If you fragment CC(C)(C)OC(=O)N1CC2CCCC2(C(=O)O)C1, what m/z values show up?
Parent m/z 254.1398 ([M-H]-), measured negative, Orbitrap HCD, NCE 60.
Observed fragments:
41.003 (3), 41.998 (17), 57.034 (75), 73.065 (31), 111.044 (3), 154.086 (100)
